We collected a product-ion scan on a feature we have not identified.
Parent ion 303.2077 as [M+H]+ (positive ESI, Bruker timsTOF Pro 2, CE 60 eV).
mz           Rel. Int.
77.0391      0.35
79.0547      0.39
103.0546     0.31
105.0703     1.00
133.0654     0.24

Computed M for [M+H]+: 303.2077 - 1.0073 = 302.2004
Within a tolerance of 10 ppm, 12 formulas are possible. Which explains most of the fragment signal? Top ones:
C11H26N8S +1.0 ppm, 76%
C18H26N2O2 +3.3 ppm, 100%
C13H27ClN6 +6.1 ppm, 27%
C11H23FN8O +8.4 ppm, 76%
C13H24F2N6 -8.7 ppm, 86%
The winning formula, C18H26N2O2, shows a +3.3 ppm deviation and RDBE 7.
Product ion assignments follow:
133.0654 C9H9O+, loss of C9H18N2O
105.0703 C8H9+, loss of C10H18N2O2
103.0546 C8H7+, loss of C10H20N2O2
79.0547 C6H7+, loss of C12H20N2O2
77.0391 C6H5+, loss of C12H22N2O2; phenyl
Compound: Cc1ccc(C(=O)N2CCN(C3CCOCC3)CC2)c(C)c1; Formula: C18H26N2O2
